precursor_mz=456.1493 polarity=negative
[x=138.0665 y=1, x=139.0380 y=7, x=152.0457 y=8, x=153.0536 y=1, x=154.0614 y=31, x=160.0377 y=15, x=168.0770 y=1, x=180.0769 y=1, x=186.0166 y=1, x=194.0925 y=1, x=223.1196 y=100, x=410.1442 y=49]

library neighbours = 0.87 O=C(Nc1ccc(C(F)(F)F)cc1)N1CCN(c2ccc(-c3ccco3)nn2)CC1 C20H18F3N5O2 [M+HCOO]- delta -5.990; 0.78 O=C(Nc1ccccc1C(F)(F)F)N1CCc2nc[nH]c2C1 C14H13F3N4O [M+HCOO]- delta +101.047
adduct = [M+HCOO]-
neutral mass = 411.1518
formula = C18H20F3N5O3
precursor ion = C19H21F3N5O5-
smiles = c1(OC)nc(OC)cc(N2CCN(C(=O)Nc3cccc(C(F)(F)F)c3)CC2)n1
instrument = Orbitrap ID-X, MSn scans merged into one pseudo-MS2
collision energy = merged NCE 15/20/40/60
